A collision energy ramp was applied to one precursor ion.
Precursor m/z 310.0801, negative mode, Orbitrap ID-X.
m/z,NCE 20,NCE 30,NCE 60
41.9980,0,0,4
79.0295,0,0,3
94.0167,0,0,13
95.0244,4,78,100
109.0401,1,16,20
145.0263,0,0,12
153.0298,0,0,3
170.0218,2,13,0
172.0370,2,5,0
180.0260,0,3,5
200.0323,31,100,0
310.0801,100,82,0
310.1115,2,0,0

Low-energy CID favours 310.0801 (C14H11F3N3O2-), whereas high-energy CID favours 95.0244 (C4H3N2O-).
Which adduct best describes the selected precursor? [M-H]-. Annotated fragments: 145.0263 C7H4F3-, 109.0401 C5H5N2O-, 95.0244 C4H3N2O-, 94.0167 C4H2N2O-. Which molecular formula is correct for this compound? C14H12F3N3O2. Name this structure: 2-METHOXY-N-{[4-(TRIFLUOROMETHYL)PHENYL]METHYL}PYRIMIDINE-5-CARBOXAMIDE. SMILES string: COc1ncc(C(=O)NCc2ccc(C(F)(F)F)cc2)cn1.
